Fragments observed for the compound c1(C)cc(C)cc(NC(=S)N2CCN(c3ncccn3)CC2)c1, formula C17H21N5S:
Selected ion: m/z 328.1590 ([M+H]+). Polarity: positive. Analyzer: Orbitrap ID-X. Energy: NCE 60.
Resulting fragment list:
{"peaks": {"70.0648": 3, "79.0539": 2, "80.0491": 4, "86.0055": 4, "95.0601": 6, "96.0553": 2, "97.0394": 3, "105.0696": 8, "106.0774": 3, "122.0710": 100, "123.0802": 4, "133.0633": 3, "133.0758": 2, "137.0419": 3, "148.0868": 27, "149.0820": 3, "164.0528": 9, "165.1135": 2}}
